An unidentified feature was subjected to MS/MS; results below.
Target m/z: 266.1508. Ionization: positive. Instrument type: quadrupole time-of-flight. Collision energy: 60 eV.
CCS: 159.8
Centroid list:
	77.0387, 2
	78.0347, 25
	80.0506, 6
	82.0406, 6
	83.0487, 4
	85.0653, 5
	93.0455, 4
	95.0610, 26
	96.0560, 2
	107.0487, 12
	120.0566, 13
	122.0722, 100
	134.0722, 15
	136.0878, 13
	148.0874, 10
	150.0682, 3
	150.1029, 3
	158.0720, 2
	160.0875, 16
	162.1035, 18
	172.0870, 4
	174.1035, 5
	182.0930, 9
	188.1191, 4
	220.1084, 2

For [M+H]+ the neutral molecule weighs 266.1508 - 1.0073 = 265.1435.
Of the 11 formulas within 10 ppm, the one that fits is C13H19N3O3 (+3.3 ppm, RDBE 6).
So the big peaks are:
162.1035 C9H12N3+, loss of C4H8O3
160.0875 C9H10N3+, loss of C4H10O3
136.0878 C7H10N3+, loss of C6H10O3
134.0722 C7H8N3+, loss of C6H12O3
122.0722 C6H8N3+, loss of C7H12O3
Substructure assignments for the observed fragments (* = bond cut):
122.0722 *c1nnc2n1CCC(*)C2
Assigned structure COC(=O)C1CCn2c(nnc2C2CCCCO2)C1; molecular formula C13H19N3O3.
